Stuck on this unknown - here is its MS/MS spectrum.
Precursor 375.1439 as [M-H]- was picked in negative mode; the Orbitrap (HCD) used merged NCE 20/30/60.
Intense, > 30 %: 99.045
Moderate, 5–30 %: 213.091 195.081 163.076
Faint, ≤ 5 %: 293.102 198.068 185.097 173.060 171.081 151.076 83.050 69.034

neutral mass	376.1522
precursor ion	C20H23O7-
fragments	213.091 C14H13O2-, 195.081 C14H11O-, 171.081 C12H11O-, 99.045 C5H7O2-
formula	C20H24O7
rdbe	9
class	Fatty acid esters
groups	ester, lactone, ketone, alcohol, epoxide
smiles	C=C1CC(=O)C2OC2(C)CC2OC(=O)C(=C)C2C(O)C1OC(=O)C(C)=CC
